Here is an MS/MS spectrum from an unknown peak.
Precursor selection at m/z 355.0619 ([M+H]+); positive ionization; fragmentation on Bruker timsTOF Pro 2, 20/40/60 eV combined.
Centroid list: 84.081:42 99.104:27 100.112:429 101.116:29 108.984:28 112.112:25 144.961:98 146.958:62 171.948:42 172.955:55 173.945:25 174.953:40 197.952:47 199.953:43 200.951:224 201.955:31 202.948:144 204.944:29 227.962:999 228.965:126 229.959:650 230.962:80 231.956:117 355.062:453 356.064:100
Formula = C16H16Cl2N2O3
Smiles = C=C(C)CN(CC)C(=O)CN1C(=O)c2cc(Cl)c(Cl)cc2C1=O
Name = 2-(5,6-dichloro-1,3-dioxo-2,3-dihydro-1H-isoindol-2-yl)-N-ethyl-N-(2-methylprop-2-en-1-yl)acetamide
